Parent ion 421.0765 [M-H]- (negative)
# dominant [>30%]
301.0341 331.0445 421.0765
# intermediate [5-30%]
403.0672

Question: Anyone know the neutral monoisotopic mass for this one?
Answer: 422.0849
Question: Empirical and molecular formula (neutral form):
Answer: C19H18O11
Question: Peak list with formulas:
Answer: 403.0672 C19H15O10-, 331.0445 C16H11O8-, 301.0341 C15H9O7-
Question: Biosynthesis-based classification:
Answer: Shikimates and Phenylpropanoids; Xanthones
Question: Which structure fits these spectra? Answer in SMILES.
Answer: O=c1c2cc(O)c(O)cc2oc2cc(O)c(C3OC(CO)C(O)C(O)C3O)c(O)c12
Question: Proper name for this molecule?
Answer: Mangiferin
Question: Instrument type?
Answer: Orbitrap ID-X
Question: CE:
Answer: NCE 20%
